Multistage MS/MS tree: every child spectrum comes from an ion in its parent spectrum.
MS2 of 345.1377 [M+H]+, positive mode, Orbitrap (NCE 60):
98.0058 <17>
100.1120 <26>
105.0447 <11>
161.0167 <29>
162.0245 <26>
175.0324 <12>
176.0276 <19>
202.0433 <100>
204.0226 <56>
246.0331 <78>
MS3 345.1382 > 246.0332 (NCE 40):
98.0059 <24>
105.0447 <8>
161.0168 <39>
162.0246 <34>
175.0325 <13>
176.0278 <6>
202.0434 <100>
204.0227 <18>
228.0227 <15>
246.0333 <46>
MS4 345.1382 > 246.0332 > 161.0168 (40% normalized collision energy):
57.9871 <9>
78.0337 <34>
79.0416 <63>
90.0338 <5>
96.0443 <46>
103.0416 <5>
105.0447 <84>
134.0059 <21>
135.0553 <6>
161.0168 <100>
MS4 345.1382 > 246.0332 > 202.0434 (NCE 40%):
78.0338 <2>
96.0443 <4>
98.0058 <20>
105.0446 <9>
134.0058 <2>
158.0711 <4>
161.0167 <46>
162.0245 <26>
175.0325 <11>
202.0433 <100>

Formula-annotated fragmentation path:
C17H21N4O2S+ -(C6H13N)-> C11H8N3O2S+ -(C3H3NO2)-> C8H5N2S+
C17H21N4O2S+ -(C6H13N)-> C11H8N3O2S+ -(CO2)-> C10H8N3S+
Q: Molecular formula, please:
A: C17H20N4O2S
Q: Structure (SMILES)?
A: CC(=O)Nc1c(-c2ccccn2)nsc1C(=O)N1CCC(C)CC1
Q: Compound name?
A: N-[5-(4-METHYLPIPERIDINE-1-CARBONYL)-3-(PYRIDIN-2-YL)-1,2-THIAZOL-4-YL]ACETAMIDE
